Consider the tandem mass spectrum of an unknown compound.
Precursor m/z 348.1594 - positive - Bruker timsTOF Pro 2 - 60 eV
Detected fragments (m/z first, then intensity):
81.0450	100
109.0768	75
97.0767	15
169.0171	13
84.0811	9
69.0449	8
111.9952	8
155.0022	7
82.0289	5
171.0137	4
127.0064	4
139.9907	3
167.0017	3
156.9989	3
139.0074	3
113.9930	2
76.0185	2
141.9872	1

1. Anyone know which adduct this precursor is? [M+H]+
2. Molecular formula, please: C17H22ClN5O
3. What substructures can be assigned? amide; pyridine; piperidine; pyrazole; aryl chloride
4. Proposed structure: CCn1cc(CNc2ncc(C(=O)N3CCCCC3)cc2Cl)cn1
